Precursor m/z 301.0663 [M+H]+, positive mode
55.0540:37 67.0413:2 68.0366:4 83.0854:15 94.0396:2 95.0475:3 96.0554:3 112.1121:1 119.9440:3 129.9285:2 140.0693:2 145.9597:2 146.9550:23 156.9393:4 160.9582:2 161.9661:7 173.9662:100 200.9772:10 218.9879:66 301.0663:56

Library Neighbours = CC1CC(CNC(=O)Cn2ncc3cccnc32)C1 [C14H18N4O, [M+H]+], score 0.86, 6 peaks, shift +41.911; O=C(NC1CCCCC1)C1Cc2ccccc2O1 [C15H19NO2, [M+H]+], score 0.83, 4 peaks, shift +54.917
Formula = C11H17BrN4O
Fragments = 218.9879 C5H8BrN4O+; 200.9772 C5H6BrN4+; 173.9662 C4H5BrN3+; 161.9661 C3H5BrN3+; 156.9393 C4H2BrN2+; 146.9550 C3H4BrN2+; 83.0854 C6H11+; 55.0540 C4H7+
Rdbe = 5
Smiles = C1(NC(=O)Cn2cc(Br)c(N)n2)CCCCC1
Instrument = Orbitrap ID-X
Collision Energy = NCE 20/30/60 merged
